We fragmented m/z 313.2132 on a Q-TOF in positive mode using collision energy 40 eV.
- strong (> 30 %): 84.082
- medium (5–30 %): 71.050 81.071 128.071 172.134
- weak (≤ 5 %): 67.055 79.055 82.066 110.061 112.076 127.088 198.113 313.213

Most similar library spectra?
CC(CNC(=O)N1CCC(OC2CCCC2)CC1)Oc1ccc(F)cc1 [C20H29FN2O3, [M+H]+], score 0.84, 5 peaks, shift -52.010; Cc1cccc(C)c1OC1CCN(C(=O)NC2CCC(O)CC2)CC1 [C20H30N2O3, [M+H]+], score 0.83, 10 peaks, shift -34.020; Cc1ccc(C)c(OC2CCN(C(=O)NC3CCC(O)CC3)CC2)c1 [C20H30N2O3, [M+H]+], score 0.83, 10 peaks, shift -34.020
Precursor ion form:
[M+H]+
What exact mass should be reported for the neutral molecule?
312.2049
Formula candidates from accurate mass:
C9H28N8O2S (+1.1 ppm), C16H28N2O4 (+3.3 ppm), C16H28F4O (-5.5 ppm); 18 CHNOPSFCl formulas within 10 ppm
Provide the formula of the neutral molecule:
C16H28N2O4
Can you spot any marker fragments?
84.082 = tetrahydropyridinium (piperidine type)
Putative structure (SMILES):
O=C(NC1CCCOCC1)N1CCC(OC2CCOC2)CC1
